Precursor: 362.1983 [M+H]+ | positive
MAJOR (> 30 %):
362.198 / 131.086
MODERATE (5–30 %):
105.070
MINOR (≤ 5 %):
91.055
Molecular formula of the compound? C21H23N5O
Major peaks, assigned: 131.086 C10H11+; 105.070 C8H9+
Loss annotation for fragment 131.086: C11H13N5O
Diagnostic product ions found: 91.055 = benzyl/tropylium
Top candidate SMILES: Cc1ccc(Cc2nnn(CC(=O)NC(c3ccccc3)C3CC3)n2)cc1
Instrument: Bruker timsTOF Pro 2
Collision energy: 20 eV
CCS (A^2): 194.7
